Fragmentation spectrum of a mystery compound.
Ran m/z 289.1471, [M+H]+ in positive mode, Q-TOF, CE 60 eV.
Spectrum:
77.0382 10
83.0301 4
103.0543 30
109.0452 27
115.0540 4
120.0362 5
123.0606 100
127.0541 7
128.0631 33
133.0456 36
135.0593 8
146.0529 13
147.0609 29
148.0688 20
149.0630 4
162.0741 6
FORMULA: C15H17FN4O
SMILES: Cc1cc(C(NC(=O)c2cn(C)nn2)C2CC2)ccc1F
